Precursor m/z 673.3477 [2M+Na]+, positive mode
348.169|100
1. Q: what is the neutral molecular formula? C19H23N3O2
2. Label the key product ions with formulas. 348.169 C19H23N3NaO2+
3. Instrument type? Bruker timsTOF Pro 2
4. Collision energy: 60 eV
5. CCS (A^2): 254.8
